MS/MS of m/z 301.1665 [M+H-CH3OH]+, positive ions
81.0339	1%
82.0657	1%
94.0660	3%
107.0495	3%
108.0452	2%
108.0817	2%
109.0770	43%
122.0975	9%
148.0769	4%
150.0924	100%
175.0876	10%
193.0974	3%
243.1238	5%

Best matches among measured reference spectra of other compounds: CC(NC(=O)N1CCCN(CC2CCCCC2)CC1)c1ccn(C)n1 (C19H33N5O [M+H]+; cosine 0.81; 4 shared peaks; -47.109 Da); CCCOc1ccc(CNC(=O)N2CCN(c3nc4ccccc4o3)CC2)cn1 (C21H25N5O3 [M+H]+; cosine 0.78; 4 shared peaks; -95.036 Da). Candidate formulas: C17H24N4O3 (+1.8 ppm), C16H28O7 (+5.8 ppm), C17H24F4N2 (-6.4 ppm); 26 CHNOPSFCl formulas within 10 ppm. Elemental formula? C17H24N4O3. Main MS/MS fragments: 175.0876 C10H11N2O+; 150.0924 C9H12NO+; 109.0770 C6H9N2+. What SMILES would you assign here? COCc1ccc(C2CCCN2C(=O)NCCc2ccnn2C)o1. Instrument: Bruker timsTOF Pro 2. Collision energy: 40 eV. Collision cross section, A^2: 159.7.
